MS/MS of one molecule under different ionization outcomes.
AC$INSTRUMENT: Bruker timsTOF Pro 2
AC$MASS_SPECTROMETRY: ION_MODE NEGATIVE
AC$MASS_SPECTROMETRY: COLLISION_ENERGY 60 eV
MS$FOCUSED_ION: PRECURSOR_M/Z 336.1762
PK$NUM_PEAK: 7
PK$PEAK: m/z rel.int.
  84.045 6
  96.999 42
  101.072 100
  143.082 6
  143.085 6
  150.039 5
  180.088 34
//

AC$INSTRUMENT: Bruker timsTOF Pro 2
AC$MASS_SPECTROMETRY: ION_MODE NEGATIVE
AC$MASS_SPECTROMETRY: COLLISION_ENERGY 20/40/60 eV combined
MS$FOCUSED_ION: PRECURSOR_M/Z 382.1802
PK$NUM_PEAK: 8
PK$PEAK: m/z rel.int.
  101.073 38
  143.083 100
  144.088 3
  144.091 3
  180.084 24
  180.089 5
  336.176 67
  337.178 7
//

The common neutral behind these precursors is 337.1835 from 336.1762 as [M-H]-, 337.1820 from 382.1802 as [M+HCOO]-.
Q: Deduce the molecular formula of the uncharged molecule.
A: C17H27N3O2S
Q: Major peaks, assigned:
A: from the [M+HCOO]- precursor, 336.176 C17H26N3O2S-, 180.084 C10H14NS-, 144.091 C6H12N2O2-, 143.083 C6H11N2O2-, 101.073 C4H9N2O-
Q: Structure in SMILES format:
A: CC(=O)NC(C)(C)C(=O)NCCc1nc(C2CCCCC2)cs1
